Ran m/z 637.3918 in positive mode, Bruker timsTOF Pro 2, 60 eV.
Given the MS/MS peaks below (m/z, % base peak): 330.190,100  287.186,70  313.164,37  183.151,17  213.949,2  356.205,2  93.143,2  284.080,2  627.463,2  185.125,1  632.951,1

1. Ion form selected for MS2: [2M+Na]+
2. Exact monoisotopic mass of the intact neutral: 307.2008
3. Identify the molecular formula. C15H25N5O2
4. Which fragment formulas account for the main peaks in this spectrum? 330.190 C15H25N5NaO2+, 313.164 C15H22N4NaO2+, 183.151 C10H19N2O+
5. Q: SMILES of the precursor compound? C(C)CCC(NC(N)=O)C(=O)N1CCCC(c2ccn[nH]2)C1
6. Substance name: {1-oxo-1-[3-(1H-pyrazol-5-yl)piperidin-1-yl]hexan-2-yl}urea
